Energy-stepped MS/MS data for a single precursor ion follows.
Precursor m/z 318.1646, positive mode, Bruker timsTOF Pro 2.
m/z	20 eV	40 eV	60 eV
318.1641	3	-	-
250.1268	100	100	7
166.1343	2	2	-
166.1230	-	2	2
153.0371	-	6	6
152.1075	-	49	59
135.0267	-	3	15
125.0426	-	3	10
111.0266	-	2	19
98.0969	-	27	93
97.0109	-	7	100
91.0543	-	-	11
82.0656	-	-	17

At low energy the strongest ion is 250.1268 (C14H20NOS+), but at high energy 97.0109 (C5H5S+) outgrows it.
Q: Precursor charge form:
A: [M+H]+
Q: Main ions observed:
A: 250.1268 C14H20NOS+, 152.1075 C9H14NO+, 135.0267 C8H7S+, 125.0426 C7H9S+, 111.0266 C6H7S+, 98.0969 C6H12N+, 97.0109 C5H5S+, 82.0656 C5H8N+
Q: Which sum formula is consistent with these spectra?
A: C17H23N3OS
Q: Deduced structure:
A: O=C(CCCc1cccs1)N1CCCCC1Cn1cccn1
Q: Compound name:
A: 1-{2-[(1H-pyrazol-1-yl)methyl]piperidin-1-yl}-4-(thiophen-2-yl)butan-1-one
